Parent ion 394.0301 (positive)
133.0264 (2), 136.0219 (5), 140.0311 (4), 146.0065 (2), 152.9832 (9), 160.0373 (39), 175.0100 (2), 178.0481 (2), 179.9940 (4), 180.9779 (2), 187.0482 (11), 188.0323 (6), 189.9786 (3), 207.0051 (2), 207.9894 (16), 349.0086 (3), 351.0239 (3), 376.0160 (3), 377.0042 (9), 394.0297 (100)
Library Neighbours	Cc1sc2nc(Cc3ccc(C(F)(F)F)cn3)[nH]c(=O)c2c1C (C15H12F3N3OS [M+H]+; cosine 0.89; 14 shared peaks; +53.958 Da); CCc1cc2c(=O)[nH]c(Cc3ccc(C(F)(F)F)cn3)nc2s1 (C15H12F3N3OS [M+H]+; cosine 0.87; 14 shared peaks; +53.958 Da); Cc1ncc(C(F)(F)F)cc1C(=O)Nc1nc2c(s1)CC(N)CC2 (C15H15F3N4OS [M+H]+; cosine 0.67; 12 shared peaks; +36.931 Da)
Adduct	[M+H]+
Candidate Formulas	C10H17ClNO11P (+0.1 ppm), C17H10F3N3OS2 (+2.8 ppm), C15H13ClN5O2PS (+3.1 ppm); 201 CHNOPSFCl formulas within 10 ppm
Formula	C17H10F3N3OS2
Fragments	377.0042 C17H8F3N2OS2+, 376.0160 C17H9F3N3S2+
Smiles	O=c1[nH]c(Cc2ccc(C(F)(F)F)cn2)nc2scc(-c3cccs3)c12
Instrument	Bruker timsTOF Pro 2
Collision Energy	stepped 20/40/60 eV
Ccs	185.3
